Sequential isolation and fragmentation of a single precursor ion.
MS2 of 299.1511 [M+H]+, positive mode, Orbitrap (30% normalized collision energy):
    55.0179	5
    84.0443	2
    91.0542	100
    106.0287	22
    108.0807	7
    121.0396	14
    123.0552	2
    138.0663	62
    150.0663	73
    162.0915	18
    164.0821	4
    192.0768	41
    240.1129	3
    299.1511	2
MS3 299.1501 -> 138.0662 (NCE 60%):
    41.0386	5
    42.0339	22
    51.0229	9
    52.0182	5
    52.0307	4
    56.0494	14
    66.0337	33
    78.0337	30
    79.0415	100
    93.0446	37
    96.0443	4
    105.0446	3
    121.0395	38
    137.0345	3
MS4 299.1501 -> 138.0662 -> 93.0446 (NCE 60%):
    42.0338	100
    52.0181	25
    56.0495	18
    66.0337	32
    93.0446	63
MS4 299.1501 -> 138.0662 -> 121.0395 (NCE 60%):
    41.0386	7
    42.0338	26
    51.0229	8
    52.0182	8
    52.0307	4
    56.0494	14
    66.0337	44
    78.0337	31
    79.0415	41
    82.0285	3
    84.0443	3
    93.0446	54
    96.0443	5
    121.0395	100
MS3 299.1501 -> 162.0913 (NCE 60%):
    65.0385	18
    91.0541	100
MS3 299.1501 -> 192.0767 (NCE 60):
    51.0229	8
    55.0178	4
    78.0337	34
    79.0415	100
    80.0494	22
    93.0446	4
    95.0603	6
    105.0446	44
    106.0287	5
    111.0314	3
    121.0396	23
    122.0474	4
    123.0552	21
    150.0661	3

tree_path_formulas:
C16H19N4O2+ -(C10H11NO)-> C6H8N3O+ -(CH3NO)-> C5H5N2+
C16H19N4O2+ -(C10H11NO)-> C6H8N3O+ -(H3N)-> C6H5N2O+
C16H19N4O2+ -(C6H7N3O)-> C10H12NO+
C16H19N4O2+ -(C7H9N)-> C9H10N3O2+
1. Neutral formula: C16H18N4O2
2. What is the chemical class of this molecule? Organoheterocyclic compounds > Pyridines and derivatives > Pyridinecarboxylic acids and derivatives
3. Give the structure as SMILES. O=C(CCNNC(=O)c1ccncc1)NCc1ccccc1
4. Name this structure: Nialamide
